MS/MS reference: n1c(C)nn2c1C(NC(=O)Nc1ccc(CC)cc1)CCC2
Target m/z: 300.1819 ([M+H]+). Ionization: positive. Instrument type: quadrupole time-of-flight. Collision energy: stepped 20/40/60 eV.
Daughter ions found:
mz,intensity,formula
136.0874,999,C7H10N3+
153.1141,518,C7H13N4+
300.1824,139,C16H22N5O+
179.0933,57,C8H11N4O+
68.0503,38,C4H6N+
120.0813,21,C8H10N+
